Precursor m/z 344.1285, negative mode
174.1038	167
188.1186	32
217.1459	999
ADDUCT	[M-H]-
FORMULA	C17H20ClN5O
FRAGMENTS	217.1459 C12H17N4-; 188.1186 C11H14N3-; 174.1038 C10H12N3-
GROUPS	amide; pyrrolidine; aryl chloride
SMILES	c1(C2CN(C(=O)c3cc(Cl)c[nH]3)CC2C2CC2)nc(C2CC2)n[nH]1
NAME	5-[(3R,4R)-1-(4-chloro-1H-pyrrole-2-carbonyl)-4-cyclopropylpyrrolidin-3-yl]-3-cyclopropyl-1H-1,2,4-triazole
INSTRUMENT	Bruker timsTOF Pro 2
COLLISION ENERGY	40 eV
CCS	194.8
